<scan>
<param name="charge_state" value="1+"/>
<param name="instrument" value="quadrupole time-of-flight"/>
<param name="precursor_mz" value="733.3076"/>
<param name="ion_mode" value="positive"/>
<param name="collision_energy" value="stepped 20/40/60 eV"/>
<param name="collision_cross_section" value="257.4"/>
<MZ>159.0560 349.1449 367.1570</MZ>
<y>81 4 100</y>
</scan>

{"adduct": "[2M+H]+", "formula": "C20H19FN4O2", "precursor_ion": "C40H39F2N8O4+", "fragments": "367.1570 C20H20FN4O2+", "smiles": "Cn1cnc2cc(C(=O)NC3CCN(Cc4ccc(F)cc4)C3=O)ccc21"}
